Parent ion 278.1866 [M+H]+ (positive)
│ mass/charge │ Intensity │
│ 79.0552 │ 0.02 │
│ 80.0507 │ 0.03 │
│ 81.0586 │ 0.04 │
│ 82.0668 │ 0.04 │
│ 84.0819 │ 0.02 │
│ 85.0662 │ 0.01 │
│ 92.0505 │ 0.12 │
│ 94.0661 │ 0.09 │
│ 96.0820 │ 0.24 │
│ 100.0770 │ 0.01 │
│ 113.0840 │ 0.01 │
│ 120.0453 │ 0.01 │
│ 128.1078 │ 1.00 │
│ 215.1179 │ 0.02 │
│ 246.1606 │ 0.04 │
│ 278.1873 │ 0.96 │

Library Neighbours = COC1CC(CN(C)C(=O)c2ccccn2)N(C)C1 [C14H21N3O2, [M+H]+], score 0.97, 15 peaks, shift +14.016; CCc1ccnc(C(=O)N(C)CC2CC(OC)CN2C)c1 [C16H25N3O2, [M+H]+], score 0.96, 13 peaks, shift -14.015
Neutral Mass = 277.1790
Candidate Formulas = C15H23N3O2 (+1.1 ppm), C10H24ClN7 (+4.2 ppm), C14H28ClNO2 (-5.5 ppm), C8H20FN9O (+6.6 ppm), C13H22F3N3 (+9.9 ppm); 8 CHNOPSFCl formulas within 10 ppm
Formula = C15H23N3O2
Precursor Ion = C15H24N3O2+
Fragments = 128.1078 C7H14NO+, 96.0820 C6H10N+, 94.0661 C6H8N+, 92.0505 C6H6N+, 81.0586 C5H7N+
Smiles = COC1CC(CN(C)C(=O)c2ncccc2C)N(C)C1
Instrument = Bruker timsTOF Pro 2
Collision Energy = 20/40/60 eV combined
Ccs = 161.6
